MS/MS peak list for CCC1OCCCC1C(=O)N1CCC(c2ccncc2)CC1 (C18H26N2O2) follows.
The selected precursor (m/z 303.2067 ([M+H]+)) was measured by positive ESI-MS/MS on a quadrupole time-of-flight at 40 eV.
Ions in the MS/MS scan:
{"Mz": [80.0510,95.0867,118.0661,120.0817,130.0663,131.0737,144.0818,146.0974,161.1083,163.1239,189.1035,285.1974], "h": [0.20,0.18,0.20,0.47,0.23,0.31,0.48,1.00,0.19,0.96,0.58,0.33], "assignment": ["C5H6N+","C7H11+","C8H8N+","C8H10N+","C9H8N+","C9H9N+","C10H10N+","C10H12N+","C10H13N2+","C10H15N2+","C11H13N2O+","C18H25N2O+"]}
